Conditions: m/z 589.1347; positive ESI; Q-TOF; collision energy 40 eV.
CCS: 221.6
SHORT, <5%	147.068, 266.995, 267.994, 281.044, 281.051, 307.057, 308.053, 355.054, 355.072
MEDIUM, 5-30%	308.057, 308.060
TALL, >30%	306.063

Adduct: [2M+Na]+
Identify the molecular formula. C12H14ClN3O3
Which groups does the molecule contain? amide, urea, piperidine, furan, aryl chloride
Structure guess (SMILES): CN1C(=O)NC2CN(C(=O)c3ccoc3Cl)CCC21
